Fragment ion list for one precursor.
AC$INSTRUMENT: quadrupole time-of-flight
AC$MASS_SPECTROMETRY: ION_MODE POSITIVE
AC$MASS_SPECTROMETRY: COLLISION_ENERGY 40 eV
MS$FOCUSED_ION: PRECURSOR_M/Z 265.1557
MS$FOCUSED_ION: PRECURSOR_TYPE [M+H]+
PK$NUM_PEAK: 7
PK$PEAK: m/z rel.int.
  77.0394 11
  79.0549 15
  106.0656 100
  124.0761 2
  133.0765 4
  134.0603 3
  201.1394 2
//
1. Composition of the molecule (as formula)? C14H20N2O3
2. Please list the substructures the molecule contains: carboxylic acid, amide, pyridine
3. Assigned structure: Cc1cc(C)nc(C(=O)NC(CC(C)C)C(=O)O)c1
4. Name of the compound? (2S)-2-[(4,6-dimethylpyridin-2-yl)formamido]-4-methylpentanoic acid
